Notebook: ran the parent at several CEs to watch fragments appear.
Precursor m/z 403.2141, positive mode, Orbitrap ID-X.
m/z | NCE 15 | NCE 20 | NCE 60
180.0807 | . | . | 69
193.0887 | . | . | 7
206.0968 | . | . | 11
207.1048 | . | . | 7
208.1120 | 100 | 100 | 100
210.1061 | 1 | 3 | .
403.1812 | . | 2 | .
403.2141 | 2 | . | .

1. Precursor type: [M+H]+
2. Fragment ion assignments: 208.1120 C15H14N+, 206.0968 C15H12N+, 180.0807 C13H10N+
3. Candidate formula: C24H26N4O2
4. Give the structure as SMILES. CCN(C(=O)c1cc2n(n1)CCCO2)C(c1cccnc1)c1ccc2c(c1)CCC2
